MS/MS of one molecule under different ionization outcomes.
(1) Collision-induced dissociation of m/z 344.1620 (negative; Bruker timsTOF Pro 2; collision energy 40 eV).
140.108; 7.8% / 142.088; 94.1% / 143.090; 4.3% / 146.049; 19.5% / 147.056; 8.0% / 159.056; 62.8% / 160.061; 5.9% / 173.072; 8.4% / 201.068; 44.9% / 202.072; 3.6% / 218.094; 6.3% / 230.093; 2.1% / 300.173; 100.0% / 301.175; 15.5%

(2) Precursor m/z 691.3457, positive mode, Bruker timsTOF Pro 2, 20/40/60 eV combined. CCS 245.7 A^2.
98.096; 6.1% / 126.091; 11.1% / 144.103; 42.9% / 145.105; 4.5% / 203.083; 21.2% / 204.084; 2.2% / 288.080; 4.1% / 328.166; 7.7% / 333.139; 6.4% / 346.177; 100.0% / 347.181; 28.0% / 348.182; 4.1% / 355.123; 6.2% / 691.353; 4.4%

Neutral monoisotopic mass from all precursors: 345.1693 from 344.1620 as [M-H]-, 345.1692 from 691.3457 as [2M+H]+.
1. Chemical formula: C18H23N3O4
2. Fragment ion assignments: from the [M-H]- precursor, 300.173 C17H22N3O2-, 201.068 C11H9N2O2-, 159.056 C9H7N2O-, 146.049 C8H6N2O-, 142.088 C7H12NO2-
3. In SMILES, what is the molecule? CC1CC(C(=O)O)CN(C(=O)CCCc2ccc3[nH]c(=O)[nH]c3c2)C1
